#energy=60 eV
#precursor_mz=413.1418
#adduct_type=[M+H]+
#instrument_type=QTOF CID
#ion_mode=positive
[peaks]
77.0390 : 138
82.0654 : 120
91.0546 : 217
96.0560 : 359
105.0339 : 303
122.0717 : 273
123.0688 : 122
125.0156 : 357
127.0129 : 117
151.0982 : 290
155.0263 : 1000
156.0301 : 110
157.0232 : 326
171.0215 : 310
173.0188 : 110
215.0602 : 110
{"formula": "C18H25ClN4O3S", "smiles": "COc1cc(C)c(S(=O)(=O)N2CCCC(c3nncn3C(C)C)C2)cc1Cl", "name": "1-(5-chloro-4-methoxy-2-methylbenzenesulfonyl)-3-[4-(propan-2-yl)-4H-1,2,4-triazol-3-yl]piperidine"}
